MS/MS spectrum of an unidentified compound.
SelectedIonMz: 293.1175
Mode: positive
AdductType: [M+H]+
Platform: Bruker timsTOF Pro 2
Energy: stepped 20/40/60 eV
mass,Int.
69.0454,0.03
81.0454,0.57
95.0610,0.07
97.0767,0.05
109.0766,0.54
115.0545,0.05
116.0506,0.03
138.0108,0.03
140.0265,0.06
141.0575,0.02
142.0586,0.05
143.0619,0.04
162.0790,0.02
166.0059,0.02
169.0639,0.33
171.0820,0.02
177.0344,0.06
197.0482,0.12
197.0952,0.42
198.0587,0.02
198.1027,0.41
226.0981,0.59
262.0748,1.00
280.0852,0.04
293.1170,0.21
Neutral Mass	292.1091
Precursor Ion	C14H18ClN4O+
Fragments	262.0748 C13H13ClN3O+; 226.0981 C13H12N3O+; 198.1027 C12H12N3+; 109.0766 C6H9N2+; 81.0454 C4H5N2+
Neutral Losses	CH5N (methylamine) to 262.0748
Formula	C14H17ClN4O
Rdbe	8
Groups	amide; aniline nitrogen; benzene ring; pyrazole; aryl chloride
Smiles	c1cnn(CC)c1CNc1cc(C(=O)NC)ccc1Cl
